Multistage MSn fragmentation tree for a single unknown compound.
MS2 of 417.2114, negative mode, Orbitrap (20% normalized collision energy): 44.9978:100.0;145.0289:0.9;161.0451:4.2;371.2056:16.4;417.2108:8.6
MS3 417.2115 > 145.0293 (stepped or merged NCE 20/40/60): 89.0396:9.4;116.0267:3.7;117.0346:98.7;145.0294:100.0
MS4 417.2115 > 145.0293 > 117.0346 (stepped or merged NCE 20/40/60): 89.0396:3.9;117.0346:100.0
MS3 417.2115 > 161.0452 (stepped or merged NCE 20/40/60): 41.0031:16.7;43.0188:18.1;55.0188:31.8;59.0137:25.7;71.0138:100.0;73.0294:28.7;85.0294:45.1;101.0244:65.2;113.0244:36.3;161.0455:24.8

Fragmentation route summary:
C20H33O9- -(C14H24O4)-> C6H9O5-
Adduct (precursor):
[M+HCOO]-
MolecularFormula:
C19H32O7
What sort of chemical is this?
Fatty Acyls / Fatty acyl glycosides
Biosynthetic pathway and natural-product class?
Terpenoids / Apocarotenoids
State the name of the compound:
3,5,5-Trimethyl-4-[3-(beta-D-glucopyranosyloxy)butyl]-2-cyclohexene-1-one
Candidate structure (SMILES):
CC1=CC(=O)CC(C)(C)C1CCC(C)OC1OC(CO)C(O)C(O)C1O
